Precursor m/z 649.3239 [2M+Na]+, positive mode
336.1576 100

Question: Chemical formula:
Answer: C19H23NO3
Question: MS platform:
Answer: Bruker timsTOF Pro 2
Question: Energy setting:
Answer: 40 eV
Question: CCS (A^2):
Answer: 253.4
